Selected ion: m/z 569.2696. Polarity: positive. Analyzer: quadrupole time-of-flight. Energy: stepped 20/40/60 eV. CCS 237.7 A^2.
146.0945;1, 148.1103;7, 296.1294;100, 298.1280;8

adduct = [2M+Na]+
formula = C13H23NO3S
precursor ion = C26H46N2NaO6S2+
fragments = 296.1294 C13H23NNaO3S+, 148.1103 C8H15NNa+
smiles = CC(C)S(=O)(=O)CC(=O)N1CCCC2CCCC21
